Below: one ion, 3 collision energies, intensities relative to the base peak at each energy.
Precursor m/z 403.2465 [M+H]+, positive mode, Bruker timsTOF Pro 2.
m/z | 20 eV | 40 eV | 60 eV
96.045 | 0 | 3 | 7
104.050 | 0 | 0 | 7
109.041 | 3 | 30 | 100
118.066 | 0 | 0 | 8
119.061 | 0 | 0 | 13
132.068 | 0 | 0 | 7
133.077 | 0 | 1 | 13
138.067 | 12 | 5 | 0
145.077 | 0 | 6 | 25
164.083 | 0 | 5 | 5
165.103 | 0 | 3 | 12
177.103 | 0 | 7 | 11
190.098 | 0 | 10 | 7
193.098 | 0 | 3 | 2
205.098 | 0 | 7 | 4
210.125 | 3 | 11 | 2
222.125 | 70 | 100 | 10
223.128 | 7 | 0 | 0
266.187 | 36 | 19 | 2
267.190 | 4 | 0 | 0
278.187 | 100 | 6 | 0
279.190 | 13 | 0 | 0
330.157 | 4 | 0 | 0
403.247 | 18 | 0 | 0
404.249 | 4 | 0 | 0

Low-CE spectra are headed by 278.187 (C15H24N3O2+); high-CE spectra are headed by 109.041 (C5H5N2O+).
1. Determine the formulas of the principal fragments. 278.187 C15H24N3O2+, 266.187 C14H24N3O2+, 222.125 C11H16N3O2+, 210.125 C10H16N3O2+, 190.098 C10H12N3O+, 177.103 C10H13N2O+, 165.103 C9H13N2O+, 145.077 C9H9N2+
2. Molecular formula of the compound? C20H30N6O3
3. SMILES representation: COCCn1cc(C2C(CNC(=O)c3c[nH]c(C)n3)CC(=O)N2C(C)(C)C)cn1
